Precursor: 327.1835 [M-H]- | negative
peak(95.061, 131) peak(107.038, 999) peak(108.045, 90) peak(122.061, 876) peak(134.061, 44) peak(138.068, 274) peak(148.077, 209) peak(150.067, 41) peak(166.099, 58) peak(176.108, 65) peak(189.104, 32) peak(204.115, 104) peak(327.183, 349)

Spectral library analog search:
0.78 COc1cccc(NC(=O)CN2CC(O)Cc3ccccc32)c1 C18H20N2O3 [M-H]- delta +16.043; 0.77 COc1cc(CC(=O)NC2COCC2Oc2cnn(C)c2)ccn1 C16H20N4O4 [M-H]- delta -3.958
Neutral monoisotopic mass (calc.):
328.1899
Formula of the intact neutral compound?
C18H24N4O2
Which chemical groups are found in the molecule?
amide, methoxy, aniline nitrogen, benzene ring, piperidine, pyrazole
What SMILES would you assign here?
COc1cccc(NC2CCN(C(=O)c3n[nH]c(C)c3C)CC2)c1
Title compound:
1-(4,5-dimethyl-1H-pyrazole-3-carbonyl)-N-(3-methoxyphenyl)piperidin-4-amine
Instrument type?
Bruker timsTOF Pro 2
Collision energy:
40 eV
Collision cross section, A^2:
181.6
